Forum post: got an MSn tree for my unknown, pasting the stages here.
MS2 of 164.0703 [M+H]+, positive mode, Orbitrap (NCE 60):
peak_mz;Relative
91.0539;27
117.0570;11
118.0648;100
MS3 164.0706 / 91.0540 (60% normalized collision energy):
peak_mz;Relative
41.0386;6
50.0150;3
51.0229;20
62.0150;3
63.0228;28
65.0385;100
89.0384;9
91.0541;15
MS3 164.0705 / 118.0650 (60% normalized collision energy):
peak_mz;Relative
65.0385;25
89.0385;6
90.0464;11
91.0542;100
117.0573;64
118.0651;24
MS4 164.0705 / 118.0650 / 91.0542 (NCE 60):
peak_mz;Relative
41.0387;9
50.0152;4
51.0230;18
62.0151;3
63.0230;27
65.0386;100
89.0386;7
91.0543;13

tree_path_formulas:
C9H10NO2+, minus C2H3NO2 gives C7H7+
C9H10NO2+, minus CH2O2 gives C8H8N+, minus CHN gives C7H7+
formula: C9H9NO2
smiles: O=C(O)C1Cc2ccncc2C1
